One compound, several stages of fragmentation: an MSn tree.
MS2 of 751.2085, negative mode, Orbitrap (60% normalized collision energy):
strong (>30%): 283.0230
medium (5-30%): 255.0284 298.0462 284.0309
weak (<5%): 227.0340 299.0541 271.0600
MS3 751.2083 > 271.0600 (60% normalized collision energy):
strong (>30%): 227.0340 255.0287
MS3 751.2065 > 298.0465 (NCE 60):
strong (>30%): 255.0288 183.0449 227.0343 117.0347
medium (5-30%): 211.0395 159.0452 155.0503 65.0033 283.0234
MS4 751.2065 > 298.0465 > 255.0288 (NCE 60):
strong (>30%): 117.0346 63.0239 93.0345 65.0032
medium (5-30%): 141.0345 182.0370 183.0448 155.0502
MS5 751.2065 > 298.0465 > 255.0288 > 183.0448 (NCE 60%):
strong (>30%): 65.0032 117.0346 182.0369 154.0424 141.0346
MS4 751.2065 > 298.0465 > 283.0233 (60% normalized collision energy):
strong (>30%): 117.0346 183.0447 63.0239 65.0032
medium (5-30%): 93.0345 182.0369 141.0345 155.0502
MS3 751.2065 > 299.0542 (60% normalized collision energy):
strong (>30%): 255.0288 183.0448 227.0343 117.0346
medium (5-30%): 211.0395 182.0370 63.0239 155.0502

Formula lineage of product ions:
C34H39O19- -(C19H28O14)-> C15H11O5-
C34H39O19- -(C18H29O13)-> C16H10O6- -(C2H3O)-> C14H7O5-
C34H39O19- -(C18H29O13)-> C16H10O6- -(CH3)-> C15H7O6-
C34H39O19- -(C18H28O13)-> C16H11O6-
Question: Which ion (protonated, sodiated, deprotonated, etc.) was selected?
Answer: [M-H]-
Question: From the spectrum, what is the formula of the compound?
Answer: C34H40O19
Question: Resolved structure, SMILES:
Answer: COc1cc(O)c2c(=O)c(OC3OC(COC(=O)CC(C)(O)CC(=O)O)C(OC4OC(C)C(O)C(O)C4O)C(O)C3O)c(-c3ccc(O)cc3)oc2c1
